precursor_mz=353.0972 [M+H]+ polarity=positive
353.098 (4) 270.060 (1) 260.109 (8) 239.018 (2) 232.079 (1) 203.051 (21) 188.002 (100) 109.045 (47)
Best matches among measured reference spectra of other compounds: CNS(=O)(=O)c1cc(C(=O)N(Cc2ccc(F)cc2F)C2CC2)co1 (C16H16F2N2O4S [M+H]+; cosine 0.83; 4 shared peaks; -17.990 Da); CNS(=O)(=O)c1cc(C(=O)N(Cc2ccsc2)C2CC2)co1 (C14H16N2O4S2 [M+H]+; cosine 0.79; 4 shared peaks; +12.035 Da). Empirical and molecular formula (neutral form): C16H17FN2O4S. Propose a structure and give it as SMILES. CNS(=O)(=O)c1cc(C(=O)N(Cc2cccc(F)c2)C2CC2)co1. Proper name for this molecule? N-cyclopropyl-N-[(3-fluorophenyl)methyl]-5-(methylsulfamoyl)furan-3-carboxamide. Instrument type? Bruker timsTOF Pro 2. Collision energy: 20 eV. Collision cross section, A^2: 183.0.
